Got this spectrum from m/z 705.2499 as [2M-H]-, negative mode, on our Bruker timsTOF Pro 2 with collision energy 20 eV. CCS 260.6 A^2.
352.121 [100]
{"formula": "C18H16FN5O2", "precursor_ion": "C36H31F2N10O4-"}
